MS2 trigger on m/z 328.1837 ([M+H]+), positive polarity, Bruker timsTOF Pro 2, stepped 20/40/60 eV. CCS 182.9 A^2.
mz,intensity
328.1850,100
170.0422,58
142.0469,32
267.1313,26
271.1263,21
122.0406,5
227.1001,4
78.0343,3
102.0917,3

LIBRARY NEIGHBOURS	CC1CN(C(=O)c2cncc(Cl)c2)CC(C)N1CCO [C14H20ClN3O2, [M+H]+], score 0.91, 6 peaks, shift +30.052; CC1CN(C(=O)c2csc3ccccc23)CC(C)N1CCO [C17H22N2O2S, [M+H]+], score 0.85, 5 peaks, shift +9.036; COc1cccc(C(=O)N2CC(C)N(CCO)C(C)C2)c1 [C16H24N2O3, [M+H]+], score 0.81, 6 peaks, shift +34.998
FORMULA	C16H23F2N3O2
NAME	2-[(2R,6S)-4-[6-(1,1-difluoroethyl)pyridine-3-carbonyl]-2,6-dimethylpiperazin-1-yl]ethan-1-ol
SMILES	C(C)(F)(F)c1ccc(C(=O)N2CC(C)N(CCO)C(C)C2)cn1
